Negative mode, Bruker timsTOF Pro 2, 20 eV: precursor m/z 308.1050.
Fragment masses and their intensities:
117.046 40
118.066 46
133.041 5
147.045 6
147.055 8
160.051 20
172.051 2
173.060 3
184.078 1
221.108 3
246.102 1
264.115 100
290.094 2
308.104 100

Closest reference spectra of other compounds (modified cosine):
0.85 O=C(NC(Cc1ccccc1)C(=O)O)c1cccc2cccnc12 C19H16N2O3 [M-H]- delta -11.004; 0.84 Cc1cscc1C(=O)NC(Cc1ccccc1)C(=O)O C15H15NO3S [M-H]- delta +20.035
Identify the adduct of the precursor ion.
[M-H]-
Calc. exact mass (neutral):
309.1113
Which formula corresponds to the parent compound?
C17H15N3O3
Precursor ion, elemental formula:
C17H14N3O3-
What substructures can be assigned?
carboxylic acid; amide; benzene ring; pyridine; imidazole
Resolved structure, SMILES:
O=C(NC(Cc1ccccc1)C(=O)O)c1ccc2nccn2c1
